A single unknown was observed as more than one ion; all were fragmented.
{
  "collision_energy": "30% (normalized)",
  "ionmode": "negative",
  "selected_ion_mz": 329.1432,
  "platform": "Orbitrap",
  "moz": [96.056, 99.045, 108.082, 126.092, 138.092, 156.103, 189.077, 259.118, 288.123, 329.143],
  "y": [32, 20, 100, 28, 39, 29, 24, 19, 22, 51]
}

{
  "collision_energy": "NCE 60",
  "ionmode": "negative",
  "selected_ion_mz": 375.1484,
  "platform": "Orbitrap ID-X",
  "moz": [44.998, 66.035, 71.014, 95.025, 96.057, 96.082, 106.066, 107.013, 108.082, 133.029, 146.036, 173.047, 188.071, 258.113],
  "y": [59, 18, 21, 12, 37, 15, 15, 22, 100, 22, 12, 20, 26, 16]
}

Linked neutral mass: 330.1505 from 329.1432 as [M-H]-, 330.1502 from 375.1484 as [M+HCOO]-
Question: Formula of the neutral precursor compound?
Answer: C14H20F2N4O3
Question: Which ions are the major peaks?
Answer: from the [M+HCOO]- precursor, 108.082 C7H10N-, 106.066 C7H8N-, 96.057 C4H6N3-, 71.014 C3H3O2-, 66.035 C4H4N-
Question: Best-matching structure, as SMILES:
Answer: Cn1ncc(NC(=O)N2CCOC(C3CCCO3)C2)c1C(F)F
